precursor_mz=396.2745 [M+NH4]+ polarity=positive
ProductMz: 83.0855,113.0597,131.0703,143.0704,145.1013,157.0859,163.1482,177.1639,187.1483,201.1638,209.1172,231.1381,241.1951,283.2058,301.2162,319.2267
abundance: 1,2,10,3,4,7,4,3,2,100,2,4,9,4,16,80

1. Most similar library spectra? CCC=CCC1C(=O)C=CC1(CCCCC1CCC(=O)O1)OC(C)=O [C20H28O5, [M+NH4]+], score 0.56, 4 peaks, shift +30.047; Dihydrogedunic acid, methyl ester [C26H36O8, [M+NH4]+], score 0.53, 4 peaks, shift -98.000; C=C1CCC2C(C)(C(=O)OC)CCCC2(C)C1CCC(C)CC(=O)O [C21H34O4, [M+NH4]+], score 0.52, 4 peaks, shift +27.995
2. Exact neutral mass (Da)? 378.2406
3. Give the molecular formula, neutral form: C22H34O5
4. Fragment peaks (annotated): 319.2267 C20H31O3+, 301.2162 C20H29O2+, 241.1951 C18H25+, 201.1638 C15H21+, 131.0703 C6H11O3+
5. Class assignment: Prenol lipids / Diterpenoids
6. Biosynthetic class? Terpenoids / Diterpenoids
7. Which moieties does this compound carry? carboxylic acid; ester
8. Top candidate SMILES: CC(=O)OCC1=CCC2C(C)(C)CCCC2(C)C12CCC(C)(CC(=O)O)O2
9. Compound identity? 17-Acetoxygrindelic acid
10. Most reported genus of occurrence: Grindelia
11. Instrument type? Orbitrap ID-X
12. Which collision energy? 20% (normalized)
